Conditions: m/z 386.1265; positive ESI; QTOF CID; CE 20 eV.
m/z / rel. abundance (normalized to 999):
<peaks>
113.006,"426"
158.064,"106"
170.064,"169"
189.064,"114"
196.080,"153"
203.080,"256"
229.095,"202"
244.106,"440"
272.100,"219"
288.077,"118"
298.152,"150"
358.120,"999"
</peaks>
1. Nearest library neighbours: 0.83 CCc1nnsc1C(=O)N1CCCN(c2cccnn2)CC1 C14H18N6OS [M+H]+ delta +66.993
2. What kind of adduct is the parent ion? [M+H]+
3. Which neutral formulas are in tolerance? C12H21ClF5N3O3 (+0.2 ppm), C16H18F3N5OS (+2.1 ppm), C12H23N3O9S (+9.7 ppm); 122 CHNOPSFCl formulas within 10 ppm
4. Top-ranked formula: C16H18F3N5OS
5. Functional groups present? amide, pyridine, trifluoromethyl
6. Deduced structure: CCc1nnsc1C(=O)N1CCCN(c2ccc(C(F)(F)F)cn2)CC1
